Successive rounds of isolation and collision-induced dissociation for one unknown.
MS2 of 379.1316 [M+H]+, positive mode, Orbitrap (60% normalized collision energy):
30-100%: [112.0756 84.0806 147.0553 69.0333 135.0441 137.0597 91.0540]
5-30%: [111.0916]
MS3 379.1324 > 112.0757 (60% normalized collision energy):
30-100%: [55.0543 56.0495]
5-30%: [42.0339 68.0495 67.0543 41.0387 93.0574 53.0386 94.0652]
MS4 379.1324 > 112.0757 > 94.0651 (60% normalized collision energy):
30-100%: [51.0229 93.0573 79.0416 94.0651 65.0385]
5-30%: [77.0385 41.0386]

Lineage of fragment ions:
C18H23N2O5S+ -(C12H13NO4S)-> C6H10NO+ -(H2O)-> C6H8N+
FORMULA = C18H22N2O5S
SMILES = O=C(NS(=O)(=O)c1ccc2c(c1)CCO2)C1CCN(C(=O)C2CC2)CC1
